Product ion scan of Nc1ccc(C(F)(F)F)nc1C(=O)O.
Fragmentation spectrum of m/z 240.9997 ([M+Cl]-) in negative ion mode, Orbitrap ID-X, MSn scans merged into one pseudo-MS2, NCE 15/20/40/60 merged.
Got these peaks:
(50.0034 5) / (74.0035 3) / (94.0097 3) / (101.0145 6) / (121.0207 5) / (141.0268 14) / (161.0329 100) / (205.0222 40)
